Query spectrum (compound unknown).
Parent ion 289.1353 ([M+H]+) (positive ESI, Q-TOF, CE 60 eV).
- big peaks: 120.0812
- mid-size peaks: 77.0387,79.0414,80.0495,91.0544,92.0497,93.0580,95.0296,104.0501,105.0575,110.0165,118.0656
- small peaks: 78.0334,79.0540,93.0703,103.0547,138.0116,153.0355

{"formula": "C16H17FN2O2", "groups": "amide; methoxy; benzene ring; pyridine; aryl fluoride", "smiles": "COc1ccc(F)cc1C(=O)NCC(C)c1ccncc1", "name": "5-fluoro-2-methoxy-N-[2-(pyridin-4-yl)propyl]benzamide"}
